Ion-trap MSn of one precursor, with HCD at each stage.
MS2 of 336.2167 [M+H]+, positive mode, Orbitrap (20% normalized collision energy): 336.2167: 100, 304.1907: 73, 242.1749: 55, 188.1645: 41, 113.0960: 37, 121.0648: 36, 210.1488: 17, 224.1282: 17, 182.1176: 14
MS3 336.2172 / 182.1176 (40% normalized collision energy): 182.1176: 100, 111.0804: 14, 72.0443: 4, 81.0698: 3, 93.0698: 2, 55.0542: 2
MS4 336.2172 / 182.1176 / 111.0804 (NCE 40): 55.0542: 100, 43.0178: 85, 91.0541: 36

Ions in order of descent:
C19H30NO4+, minus C9H14O2 gives C10H16NO2+, minus C3H5NO gives C7H11O+
1. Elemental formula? C19H29NO4
2. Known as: N-(2-methoxyethyl)-N-[(4-methyloxan-4-yl)methyl]-2-phenoxypropanamide
3. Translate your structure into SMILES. COCCN(CC1(C)CCOCC1)C(=O)C(C)Oc1ccccc1
